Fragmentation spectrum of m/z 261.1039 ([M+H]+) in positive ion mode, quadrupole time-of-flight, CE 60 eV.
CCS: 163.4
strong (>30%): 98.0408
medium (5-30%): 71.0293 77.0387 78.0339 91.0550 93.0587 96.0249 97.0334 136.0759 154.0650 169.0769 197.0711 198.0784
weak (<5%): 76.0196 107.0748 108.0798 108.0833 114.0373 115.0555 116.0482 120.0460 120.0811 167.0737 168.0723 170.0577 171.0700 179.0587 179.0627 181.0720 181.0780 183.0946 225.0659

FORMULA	C14H13FN2O2
SMILES	c1cc(NC(=O)c2ccncc2F)c(C)c(O)c1C
